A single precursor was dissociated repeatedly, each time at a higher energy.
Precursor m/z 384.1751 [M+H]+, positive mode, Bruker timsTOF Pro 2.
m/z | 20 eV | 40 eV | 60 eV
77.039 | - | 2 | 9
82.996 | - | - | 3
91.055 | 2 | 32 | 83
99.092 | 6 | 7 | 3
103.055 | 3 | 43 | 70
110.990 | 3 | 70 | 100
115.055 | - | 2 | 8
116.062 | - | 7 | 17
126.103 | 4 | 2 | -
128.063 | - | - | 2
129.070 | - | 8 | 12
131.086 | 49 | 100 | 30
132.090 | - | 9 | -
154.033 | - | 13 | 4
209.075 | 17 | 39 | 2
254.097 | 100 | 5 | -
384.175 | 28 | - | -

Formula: C21H25N3O2S
Name: N-(1-phenylcyclobutyl)-2-[4-(thiophene-2-carbonyl)piperazin-1-yl]acetamide
Smiles: O=C(CN1CCN(C(=O)c2cccs2)CC1)NC1(c2ccccc2)CCC1
